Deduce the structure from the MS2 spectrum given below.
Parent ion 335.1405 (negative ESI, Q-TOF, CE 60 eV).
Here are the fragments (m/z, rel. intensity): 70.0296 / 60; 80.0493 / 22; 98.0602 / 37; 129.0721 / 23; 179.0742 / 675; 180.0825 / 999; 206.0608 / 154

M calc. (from [M-H]-): 335.1405 + 1.0073 = 336.1478 Da
Entry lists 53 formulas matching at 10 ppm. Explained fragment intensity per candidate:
C20H20N2O3 +1.1 ppm, 100%
C10H18F2N8O3 +2.3 ppm, 100%
C13H17FN8O2 +5.7 ppm, 100%
C18H17FN6 -6.2 ppm, 100%
Fragments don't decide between C20H20N2O3 and C18H17FN6 here. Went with C20H20N2O3 (+1.1 ppm, RDBE 12).
The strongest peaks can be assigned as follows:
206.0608 C14H8NO-, loss of C6H11NO2
180.0825 C13H10N-, loss of C7H9NO3
179.0742 C13H9N-, loss of C7H10NO3
98.0602 C5H8NO-, loss of C15H11NO2
70.0296 C3H4NO-, loss of C17H15NO2
So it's O=C(Nc1ccc2c(c1)Cc1ccccc1-2)C(=O)N1CCCC1CO, which fits C20H20N2O3.
